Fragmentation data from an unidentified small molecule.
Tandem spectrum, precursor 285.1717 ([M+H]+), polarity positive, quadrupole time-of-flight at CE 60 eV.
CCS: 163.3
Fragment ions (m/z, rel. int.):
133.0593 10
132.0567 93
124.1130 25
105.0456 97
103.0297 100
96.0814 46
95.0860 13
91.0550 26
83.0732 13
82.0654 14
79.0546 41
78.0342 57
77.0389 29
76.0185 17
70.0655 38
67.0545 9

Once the [M+H]+ adduct is accounted for, M = 285.1717 - 1.0073 = 284.1644 Da.
Of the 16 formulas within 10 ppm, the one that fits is C16H20N4O (+2.5 ppm, RDBE 9).
Key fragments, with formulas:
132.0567 C7H6N3+, loss of C9H15NO
105.0456 C6H5N2+, loss of C10H16N2O
103.0297 C6H3N2+, loss of C10H18N2O
96.0814 C6H10N+, loss of C10H11N3O
78.0342 C5H4N+, loss of C11H17N3O
Suggested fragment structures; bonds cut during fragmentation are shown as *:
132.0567 *CN(*)c1ncccc1C#N
105.0456 *c1ncccc1C#N
103.0297 *c1ncccc1C#N
78.0342 *c1cccnc1*
Conclusion: 2-{1'-acetyl-[2,2'-bipyrrolidin]-1-yl}pyridine-3-carbonitrile, C16H20N4O, CC(=O)N1CCCC1C1CCCN1c1ncccc1C#N.
